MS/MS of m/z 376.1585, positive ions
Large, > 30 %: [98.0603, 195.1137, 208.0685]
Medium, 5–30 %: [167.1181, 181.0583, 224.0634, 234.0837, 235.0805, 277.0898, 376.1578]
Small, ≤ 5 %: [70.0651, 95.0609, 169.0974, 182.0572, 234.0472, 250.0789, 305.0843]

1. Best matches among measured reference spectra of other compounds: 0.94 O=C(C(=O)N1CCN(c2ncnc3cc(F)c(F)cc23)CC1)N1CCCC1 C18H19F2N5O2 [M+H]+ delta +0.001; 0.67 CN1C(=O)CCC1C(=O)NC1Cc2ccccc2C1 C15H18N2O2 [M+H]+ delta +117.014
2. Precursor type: [M+H]+
3. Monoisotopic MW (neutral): 375.1507
4. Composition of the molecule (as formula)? C18H19F2N5O2
5. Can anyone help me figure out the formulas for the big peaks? 208.0685 C10H8F2N3+, 195.1137 C10H15N2O2+, 98.0603 C5H8NO+
6. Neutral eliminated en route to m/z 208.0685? C8H12N2O2
7. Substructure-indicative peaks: 70.0651 = pyrrolinium (proline/pyrrolidine immonium)
8. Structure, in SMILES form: O=C(C(=O)N1CCN(c2ncnc3c(F)c(F)ccc23)CC1)N1CCCC1
9. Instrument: Bruker timsTOF Pro 2
10. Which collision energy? 40 eV
11. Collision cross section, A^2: 179.8
